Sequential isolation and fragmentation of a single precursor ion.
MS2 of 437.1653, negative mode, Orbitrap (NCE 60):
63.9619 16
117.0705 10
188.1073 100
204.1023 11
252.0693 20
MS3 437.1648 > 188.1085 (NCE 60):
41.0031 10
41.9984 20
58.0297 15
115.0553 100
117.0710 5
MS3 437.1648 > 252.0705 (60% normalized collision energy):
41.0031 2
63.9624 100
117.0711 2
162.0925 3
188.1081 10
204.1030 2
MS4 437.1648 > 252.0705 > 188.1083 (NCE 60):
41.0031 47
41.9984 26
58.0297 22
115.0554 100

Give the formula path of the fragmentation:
C23H25N4O3S- -(C11H11N3O2S)-> C12H14NO-
C23H25N4O3S- -(C11H11N3)-> C12H14NO3S- -(O2S)-> C12H14NO-
Adduct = [M-H]-
Formula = C23H26N4O3S
Smiles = CC(=O)N1CCc2ccc(S(=O)(=O)Nc3cc(-c4cc(C)cc(C)c4)[nH]n3)cc2CC1
